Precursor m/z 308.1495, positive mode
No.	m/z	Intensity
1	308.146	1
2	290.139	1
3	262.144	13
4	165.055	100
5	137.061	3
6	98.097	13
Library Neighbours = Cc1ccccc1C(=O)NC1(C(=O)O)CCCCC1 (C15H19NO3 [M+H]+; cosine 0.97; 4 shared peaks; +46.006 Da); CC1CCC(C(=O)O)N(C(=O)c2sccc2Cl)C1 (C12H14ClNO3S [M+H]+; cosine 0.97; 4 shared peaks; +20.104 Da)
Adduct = [M+H]+
Candidate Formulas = C16H21NO5 (+0.8 ppm), C17H17N5O (-3.5 ppm), C14H18FN5O2 (-7.3 ppm), C15H22N3O2P (-8.9 ppm), C16H22ClN3O (-9.5 ppm); 24 CHNOPSFCl formulas within 10 ppm
Formula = C16H21NO5
Name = 1-(3,5-dimethoxybenzamido)cyclohexane-1-carboxylic acid
Smiles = c1c(OC)cc(OC)cc1C(=O)NC1(C(=O)O)CCCCC1
Instrument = Bruker timsTOF Pro 2
Collision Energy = 20 eV
Ccs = 172.9
